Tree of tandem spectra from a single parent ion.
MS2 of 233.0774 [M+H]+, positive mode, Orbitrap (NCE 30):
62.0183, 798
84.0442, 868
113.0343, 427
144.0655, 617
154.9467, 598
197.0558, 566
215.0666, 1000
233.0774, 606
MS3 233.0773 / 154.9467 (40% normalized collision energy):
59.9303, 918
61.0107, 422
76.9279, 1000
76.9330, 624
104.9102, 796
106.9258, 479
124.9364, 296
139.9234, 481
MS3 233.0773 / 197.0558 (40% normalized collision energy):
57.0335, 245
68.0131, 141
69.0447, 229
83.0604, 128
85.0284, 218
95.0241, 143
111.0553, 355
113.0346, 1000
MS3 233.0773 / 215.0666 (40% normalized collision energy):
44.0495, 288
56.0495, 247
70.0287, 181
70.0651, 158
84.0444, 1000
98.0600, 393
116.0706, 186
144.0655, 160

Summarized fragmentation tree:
C8H13N2O6+, minus H4O2 gives C8H9N2O4+
C8H13N2O6+, minus H2O gives C8H11N2O5+
Identify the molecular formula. C8H12N2O6. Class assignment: Organic acids and derivatives > Carboxylic acids and derivatives > Amino acids, peptides, and analogues. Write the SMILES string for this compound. O=C1NC2C(O)C(O)C(O)C(CO)N2C1=O. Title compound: kifunensine.
